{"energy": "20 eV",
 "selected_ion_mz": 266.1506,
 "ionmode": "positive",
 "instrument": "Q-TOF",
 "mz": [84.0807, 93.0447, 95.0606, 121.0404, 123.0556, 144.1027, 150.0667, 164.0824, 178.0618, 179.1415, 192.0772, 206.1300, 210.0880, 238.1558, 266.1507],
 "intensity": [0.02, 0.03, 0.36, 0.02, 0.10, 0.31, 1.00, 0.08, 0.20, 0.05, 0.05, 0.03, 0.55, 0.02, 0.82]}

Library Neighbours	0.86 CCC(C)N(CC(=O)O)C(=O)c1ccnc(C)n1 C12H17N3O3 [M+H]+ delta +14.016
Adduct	[M+H]+
Neutral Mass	265.1426
Formula	C13H19N3O3
Smiles	CCC(C)N(CC(=O)OC)C(=O)c1ccnc(C)n1
